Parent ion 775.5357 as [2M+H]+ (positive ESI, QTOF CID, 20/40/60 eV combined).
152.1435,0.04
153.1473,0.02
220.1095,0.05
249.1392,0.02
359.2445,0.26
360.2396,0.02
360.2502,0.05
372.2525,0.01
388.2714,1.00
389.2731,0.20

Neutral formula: C21H33N5O2. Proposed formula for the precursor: C42H67N10O4+. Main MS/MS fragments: 388.2714 C21H34N5O2+, 359.2445 C20H31N4O2+, 220.1095 C11H14N3O2+, 152.1435 C10H18N+. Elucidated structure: CC1(C)CNC1C1CCN(C(=O)c2cc3n(n2)CC2(CCNCC2)OC3)CC1.
